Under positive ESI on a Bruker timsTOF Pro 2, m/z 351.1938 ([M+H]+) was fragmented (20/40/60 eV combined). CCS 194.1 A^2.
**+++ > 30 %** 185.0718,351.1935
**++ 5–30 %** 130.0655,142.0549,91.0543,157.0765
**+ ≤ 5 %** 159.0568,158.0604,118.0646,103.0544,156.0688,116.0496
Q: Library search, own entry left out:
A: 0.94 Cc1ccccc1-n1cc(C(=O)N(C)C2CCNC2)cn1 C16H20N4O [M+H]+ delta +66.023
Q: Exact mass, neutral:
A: 350.1855
Q: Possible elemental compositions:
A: C19H22N6O (+2.9 ppm), C17H32Cl2N2O (-7.6 ppm), C21H31ClS (+8.6 ppm); 41 CHNOPSFCl formulas within 10 ppm
Q: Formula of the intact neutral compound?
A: C19H22N6O
Q: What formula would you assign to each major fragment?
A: 185.0718 C11H9N2O+, 142.0549 C9H6N2+, 91.0543 C7H7+
Q: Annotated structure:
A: c1cccc(C)c1-n1cc(C(=O)N2CCn3c(nnc3C(C)C)C2)cn1
Q: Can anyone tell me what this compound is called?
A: 1-(2-methylphenyl)-4-[3-(propan-2-yl)-5H,6H,7H,8H-[1,2,4]triazolo[4,3-a]pyrazine-7-carbonyl]-1H-pyrazole
